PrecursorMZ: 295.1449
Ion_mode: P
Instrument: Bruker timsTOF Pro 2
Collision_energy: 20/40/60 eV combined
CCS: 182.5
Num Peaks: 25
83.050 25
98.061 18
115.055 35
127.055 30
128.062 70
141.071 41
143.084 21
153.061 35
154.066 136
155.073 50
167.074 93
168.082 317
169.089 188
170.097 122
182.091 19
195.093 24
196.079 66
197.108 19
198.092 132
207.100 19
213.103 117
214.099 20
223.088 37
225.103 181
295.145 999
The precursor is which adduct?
[M+H]+
Determine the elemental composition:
C18H18N2O2
What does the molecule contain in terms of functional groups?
amide, benzene ring, pyridine
Structure, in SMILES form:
Cc1cccc(-c2cncc(C(=O)NC3C4COCC43)c2)c1
